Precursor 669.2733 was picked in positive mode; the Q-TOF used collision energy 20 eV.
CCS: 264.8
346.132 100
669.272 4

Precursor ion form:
[2M+Na]+
Formula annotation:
C14H21N5O2S
